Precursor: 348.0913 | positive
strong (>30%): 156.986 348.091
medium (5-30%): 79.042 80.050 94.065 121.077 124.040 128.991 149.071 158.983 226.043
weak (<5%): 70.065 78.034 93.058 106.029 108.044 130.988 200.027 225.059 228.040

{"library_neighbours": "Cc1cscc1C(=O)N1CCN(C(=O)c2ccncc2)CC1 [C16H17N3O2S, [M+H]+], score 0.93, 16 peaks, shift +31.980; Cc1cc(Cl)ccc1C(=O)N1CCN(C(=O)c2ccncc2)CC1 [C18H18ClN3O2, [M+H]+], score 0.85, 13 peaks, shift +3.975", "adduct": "[M+H]+", "candidate_formulas": "C17H15ClFN3O2 (+1.0 ppm), C13H13F4N5S (+3.6 ppm), C13H11ClFN9 (+8.7 ppm); 79 CHNOPSFCl formulas within 10 ppm", "formula": "C17H15ClFN3O2", "fragments": "156.986 C7H3ClFO+, 80.050 C5H6N+, 79.042 C5H5N+", "smiles": "O=C(c1ccncc1)N1CCN(C(=O)c2ccc(F)c(Cl)c2)CC1", "instrument": "Bruker timsTOF Pro 2", "collision_energy": "stepped 20/40/60 eV", "ccs": "185.6"}
